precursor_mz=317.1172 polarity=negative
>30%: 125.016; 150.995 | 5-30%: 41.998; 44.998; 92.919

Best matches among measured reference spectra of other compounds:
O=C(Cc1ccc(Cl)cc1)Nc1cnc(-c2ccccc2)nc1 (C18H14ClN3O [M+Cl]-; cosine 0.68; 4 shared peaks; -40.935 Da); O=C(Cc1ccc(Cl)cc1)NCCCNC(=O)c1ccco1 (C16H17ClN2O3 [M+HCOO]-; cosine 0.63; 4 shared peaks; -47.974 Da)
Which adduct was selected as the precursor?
[M-H]-
Which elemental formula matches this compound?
C16H19ClN4O
Precursor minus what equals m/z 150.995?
C8H14N4
Hallmark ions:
41.998 = cyanate
Enter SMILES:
CCn1nc(C)c(C=NNC(=O)Cc2ccc(Cl)cc2)c1C
Instrument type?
Orbitrap ID-X
Collision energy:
NCE 60%
